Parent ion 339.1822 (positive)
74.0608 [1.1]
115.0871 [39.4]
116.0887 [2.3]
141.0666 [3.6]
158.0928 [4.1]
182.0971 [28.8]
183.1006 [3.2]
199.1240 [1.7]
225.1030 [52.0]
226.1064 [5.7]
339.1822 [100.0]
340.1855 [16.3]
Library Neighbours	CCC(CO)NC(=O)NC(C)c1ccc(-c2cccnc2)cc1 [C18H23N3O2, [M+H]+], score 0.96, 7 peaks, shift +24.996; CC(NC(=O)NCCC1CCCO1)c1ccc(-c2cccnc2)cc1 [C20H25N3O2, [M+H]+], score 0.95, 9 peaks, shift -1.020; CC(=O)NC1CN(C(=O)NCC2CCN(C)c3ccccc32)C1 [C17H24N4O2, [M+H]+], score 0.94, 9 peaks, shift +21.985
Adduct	[M+H]+
Neutral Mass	338.1743
Candidate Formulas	C14H25F3N4S (-0.8 ppm), C19H22N4O2 (+1.9 ppm), C14H28FN2O4P (-6.4 ppm); 39 CHNOPSFCl formulas within 10 ppm
Formula	C19H22N4O2
Fragments	225.1030 C14H13N2O+; 182.0971 C13H12N+; 115.0871 C5H11N2O+
Groups	amide, urea, benzene ring, pyridine
Smiles	CC(=O)NC1CN(C(=O)NC(C)c2ccc(-c3ccncc3)cc2)C1
Name	3-acetamido-N-{1-[4-(pyridin-4-yl)phenyl]ethyl}azetidine-1-carboxamide
Instrument	Bruker timsTOF Pro 2
Collision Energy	20 eV
Ccs	194.0
